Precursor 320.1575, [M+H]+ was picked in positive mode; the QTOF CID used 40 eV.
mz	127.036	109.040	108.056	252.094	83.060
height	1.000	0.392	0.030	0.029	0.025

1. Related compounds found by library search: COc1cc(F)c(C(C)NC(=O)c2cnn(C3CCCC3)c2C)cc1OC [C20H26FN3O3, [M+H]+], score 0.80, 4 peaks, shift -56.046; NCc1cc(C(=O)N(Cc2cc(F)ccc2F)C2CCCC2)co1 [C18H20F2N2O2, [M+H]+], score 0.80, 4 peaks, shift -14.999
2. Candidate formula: C17H19F2N3O
3. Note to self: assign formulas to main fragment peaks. 127.036 C7H5F2+, 109.040 C5H5N2O+
4. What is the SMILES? Cn1cc(C(=O)N(Cc2cc(F)ccc2F)C2CCCC2)cn1
